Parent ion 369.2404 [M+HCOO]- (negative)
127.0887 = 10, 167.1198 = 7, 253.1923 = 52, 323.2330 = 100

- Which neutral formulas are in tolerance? C11H32N8OS (+0.7 ppm), C18H32N2O3 (+2.8 ppm), C13H30F2N6O (-8.4 ppm); 12 CHNOPSFCl formulas within 10 ppm
- So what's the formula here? C18H32N2O3
- Elucidated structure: CCCC(=O)N1CCCC(C(=O)NC(CC)C2CCOCC2)C1
- Which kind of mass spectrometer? Bruker timsTOF Pro 2
- Energy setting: 20/40/60 eV combined
- CCS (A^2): 192.7
